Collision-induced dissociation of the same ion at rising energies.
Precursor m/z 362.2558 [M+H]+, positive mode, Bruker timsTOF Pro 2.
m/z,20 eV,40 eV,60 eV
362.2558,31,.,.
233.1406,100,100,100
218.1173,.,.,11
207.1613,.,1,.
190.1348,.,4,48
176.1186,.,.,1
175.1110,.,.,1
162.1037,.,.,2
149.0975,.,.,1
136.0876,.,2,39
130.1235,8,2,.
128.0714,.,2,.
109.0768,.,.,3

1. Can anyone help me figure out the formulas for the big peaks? 233.1406 C12H17N4O+, 190.1348 C11H16N3+, 136.0876 C7H10N3+
2. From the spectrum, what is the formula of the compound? C19H31N5O2
3. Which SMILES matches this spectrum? CCc1cc(N2CCC(NC(=O)N3CCCCC3CCO)CC2)ncn1
